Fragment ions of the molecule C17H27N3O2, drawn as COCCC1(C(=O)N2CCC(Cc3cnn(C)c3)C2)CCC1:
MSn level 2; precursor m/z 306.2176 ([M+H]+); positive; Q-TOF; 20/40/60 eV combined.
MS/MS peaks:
77.0394 65
79.0550 330
81.0706 999
83.0862 92
95.0611 592
110.0613 36
113.0966 844
141.0915 947
147.0925 28
149.1081 34
150.0921 254
151.0993 250
180.1500 32
246.1607 579
274.1921 686
306.2181 346
Collision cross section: 172.0
